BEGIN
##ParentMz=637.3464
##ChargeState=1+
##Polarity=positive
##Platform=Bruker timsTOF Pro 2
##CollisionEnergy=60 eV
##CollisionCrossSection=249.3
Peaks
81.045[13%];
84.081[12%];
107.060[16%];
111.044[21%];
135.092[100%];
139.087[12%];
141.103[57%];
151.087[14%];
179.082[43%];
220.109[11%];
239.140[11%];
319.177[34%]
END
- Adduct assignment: [2M+H]+
- Which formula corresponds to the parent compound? C16H22N4O3
- Compound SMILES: O=C1CN(C(=O)C2CCCOC2c2cn[nH]c2)CN1CC1CC1
